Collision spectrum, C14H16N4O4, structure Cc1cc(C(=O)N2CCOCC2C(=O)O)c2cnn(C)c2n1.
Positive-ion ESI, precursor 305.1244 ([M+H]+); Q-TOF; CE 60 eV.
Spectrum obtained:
strong (>30%): 105.045 119.061 146.072 [C8H8N3+] 147.080 148.087 [C8H10N3+]
medium (5-30%): 77.039 78.034 [C5H4N+] 80.050 [C5H6N+] 92.050 94.065 104.049 107.061 121.076 133.063 160.087 161.095 172.088 174.103 176.082 [C9H10N3O+] 192.078
Ion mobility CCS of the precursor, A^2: 171.0
